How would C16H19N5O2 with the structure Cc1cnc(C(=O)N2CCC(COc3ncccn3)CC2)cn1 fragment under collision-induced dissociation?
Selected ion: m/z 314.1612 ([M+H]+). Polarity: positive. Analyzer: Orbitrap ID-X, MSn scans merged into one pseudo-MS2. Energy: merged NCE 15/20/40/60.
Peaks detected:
{218.1287, 100}
{111.0553, 69}
{66.0337, 22}
{139.0502, 19}
{93.0447, 9}
{52.0181, 7}
{121.0396, 6}
{97.0396, 5}
{81.0698, 3}
{314.1605, 3}
{98.0964, 2}
